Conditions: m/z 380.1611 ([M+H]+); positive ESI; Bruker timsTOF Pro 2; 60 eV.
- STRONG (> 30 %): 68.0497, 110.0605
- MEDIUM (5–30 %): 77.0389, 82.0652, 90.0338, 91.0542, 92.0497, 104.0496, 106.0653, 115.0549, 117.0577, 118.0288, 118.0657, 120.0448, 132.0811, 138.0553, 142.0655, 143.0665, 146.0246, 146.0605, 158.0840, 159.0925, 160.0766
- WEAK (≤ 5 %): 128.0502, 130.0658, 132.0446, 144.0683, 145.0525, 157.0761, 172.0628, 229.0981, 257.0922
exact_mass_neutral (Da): 379.1532
Proposed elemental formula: C21H21N3O4
Fragment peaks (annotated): 146.0605 C9H8NO+; 146.0246 C8H4NO2+; 118.0657 C8H8N+; 117.0577 C8H7N+; 110.0605 C6H8NO+; 92.0497 C6H6N+; 90.0338 C6H4N+; 68.0497 C4H6N+
Give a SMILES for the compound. COc1cccc(NC(=O)c2cccc(NC(=O)Cc3c(C)noc3C)c2)c1
